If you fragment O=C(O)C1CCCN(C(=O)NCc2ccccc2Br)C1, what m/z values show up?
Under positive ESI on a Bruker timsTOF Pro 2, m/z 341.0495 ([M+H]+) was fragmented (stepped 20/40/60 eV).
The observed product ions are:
Product m/z        Relative intensity Annotation
--------------------------------------------------------
84.0807            94                 C5H10N+
89.0386            5                  C7H5+
90.0465            8                  C7H6+
112.0760           54                 C6H10NO+
128.0705           5                  C6H10NO2+
130.0867           100                C6H12NO2+
156.0659           6                  C7H10NO3+
168.9651           44                 C7H6Br+
323.0390           9                  C14H16BrN2O2+
341.0498           28                 C14H18BrN2O3+
